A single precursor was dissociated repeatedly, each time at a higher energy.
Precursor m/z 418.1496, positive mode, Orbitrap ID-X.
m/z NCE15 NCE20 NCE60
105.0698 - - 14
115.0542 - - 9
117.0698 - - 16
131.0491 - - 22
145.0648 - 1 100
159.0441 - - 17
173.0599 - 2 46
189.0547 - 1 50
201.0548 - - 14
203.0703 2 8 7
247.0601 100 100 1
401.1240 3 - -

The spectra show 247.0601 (C13H11O5+) as the strongest signal at low energy, with 145.0648 (C10H9O+) taking its place at high energy.
Which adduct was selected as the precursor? [M+NH4]+
Fragment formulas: 247.0601 C13H11O5+, 201.0548 C12H9O3+, 189.0547 C11H9O3+, 173.0599 C11H9O2+, 159.0441 C10H7O2+, 145.0648 C10H9O+, 131.0491 C9H7O+, 105.0698 C8H9+
Which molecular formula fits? C21H20O8
Elucidated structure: COc1cc(C2c3cc4c(c(O)c3CC3COC(=O)C32)OCO4)cc(OC)c1O
Name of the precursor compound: 4-hydroxy-9-(4-hydroxy-3,5-dimethoxy-phenyl)-5a,6,8a,9-tetrahydro-5H-isobenzofuro[6,5-f][1,3]benzodioxol-8-one
